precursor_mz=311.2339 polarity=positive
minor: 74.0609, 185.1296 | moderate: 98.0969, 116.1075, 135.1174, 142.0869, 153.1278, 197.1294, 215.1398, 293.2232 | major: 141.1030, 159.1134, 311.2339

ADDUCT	[M+H]+
NEUTRAL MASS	310.2256
FORMULA	C17H30N2O3
FRAGMENTS	215.1398 C10H19N2O3+; 159.1134 C7H15N2O2+; 141.1030 C7H13N2O+
GROUPS	alcohol, urea, piperidine
SMILES	CC1(O)CCCN(C(=O)NC2CCOC3(CCCCC3)C2)C1
INSTRUMENT	Bruker timsTOF Pro 2
COLLISION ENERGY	20 eV
CCS	173.1
